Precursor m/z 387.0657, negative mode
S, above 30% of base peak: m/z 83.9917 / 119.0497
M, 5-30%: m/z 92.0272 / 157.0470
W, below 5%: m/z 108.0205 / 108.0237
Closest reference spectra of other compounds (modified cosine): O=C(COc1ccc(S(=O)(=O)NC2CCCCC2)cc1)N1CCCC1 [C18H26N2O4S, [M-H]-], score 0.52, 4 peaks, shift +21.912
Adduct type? [M-H]-
Write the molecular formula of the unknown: C16H18F2N2O3S2
Which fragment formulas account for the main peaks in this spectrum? 119.0497 C8H7O-; 92.0272 C6H4O-; 83.9917 C3H2NS-
Give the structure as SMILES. O=S(=O)(NC1(c2nccs2)CCCC1)c1ccc(OCC(F)F)cc1
MS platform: Bruker timsTOF Pro 2
Energy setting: 60 eV
Collision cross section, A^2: 188.2
